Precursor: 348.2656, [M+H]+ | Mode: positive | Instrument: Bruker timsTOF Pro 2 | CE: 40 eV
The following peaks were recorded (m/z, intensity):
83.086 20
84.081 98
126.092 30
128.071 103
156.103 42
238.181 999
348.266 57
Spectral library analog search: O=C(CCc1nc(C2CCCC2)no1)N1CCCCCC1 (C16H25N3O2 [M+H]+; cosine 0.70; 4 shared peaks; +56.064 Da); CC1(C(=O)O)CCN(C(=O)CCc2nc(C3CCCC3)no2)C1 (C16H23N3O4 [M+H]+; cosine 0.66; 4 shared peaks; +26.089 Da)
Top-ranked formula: C20H33N3O2
Deduce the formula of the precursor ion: C20H34N3O2+
Which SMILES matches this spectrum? n1ccn(CCC(=O)N2CCC(OC3CCCCC3)CC2)c1C(C)C
What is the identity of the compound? 1-[4-(cyclohexyloxy)piperidin-1-yl]-3-[2-(propan-2-yl)-1H-imidazol-1-yl]propan-1-one
